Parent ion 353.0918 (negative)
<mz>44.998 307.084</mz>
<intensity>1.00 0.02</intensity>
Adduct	[M+HCOO]-
Formula	C15H17ClN2O3
Rdbe	8
Groups	amide, methoxy, benzene ring, aryl chloride
Smiles	COCCCNC(=O)Cc1cc(-c2ccc(Cl)cc2)on1
Instrument	Orbitrap ID-X, MSn scans merged into one pseudo-MS2
Collision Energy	NCE 15/20/40/60 merged
